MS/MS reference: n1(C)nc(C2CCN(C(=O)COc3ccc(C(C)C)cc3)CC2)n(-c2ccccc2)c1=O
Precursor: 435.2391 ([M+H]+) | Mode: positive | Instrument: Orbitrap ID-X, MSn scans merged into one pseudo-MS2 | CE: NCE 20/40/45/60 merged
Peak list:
[56.0494:0.04] (C3H6N+);[70.0649:0.06] (C4H8N+);[82.0650:0.04] (C5H8N+);[84.0806:0.05] (C5H10N+);[91.0541:0.07] (C7H7+);[96.0806:0.05] (C6H10N+);[107.0489:0.07] (C7H7O+);[147.0915:0.04];[149.0959:0.16] (C10H13O+);[188.0817:0.05] (C10H10N3O+);[189.0894:0.03] (C10H11N3O+);[200.0817:0.03] (C11H10N3O+);[202.0973:0.24] (C11H12N3O+);[228.1131:0.24] (C13H14N3O+);[257.1395:0.28] (C14H17N4O+);[259.1552:0.26] (C14H19N4O+);[271.1552:0.12] (C15H19N4O+);[299.1500:0.06] (C16H19N4O2+);[393.1917:0.04] (C22H25N4O3+);[435.2384:1.00] (C25H31N4O3+)
